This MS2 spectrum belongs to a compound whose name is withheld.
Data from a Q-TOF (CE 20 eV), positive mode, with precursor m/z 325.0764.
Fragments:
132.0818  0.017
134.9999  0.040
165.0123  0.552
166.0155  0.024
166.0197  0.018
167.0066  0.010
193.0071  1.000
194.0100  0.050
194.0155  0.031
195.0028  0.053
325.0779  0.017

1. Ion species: [M+H]+
2. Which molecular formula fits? C16H12N4O2S
3. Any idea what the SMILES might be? c1cc(C)ccc1-c1noc(Cn2cnc3sccc3c2=O)n1
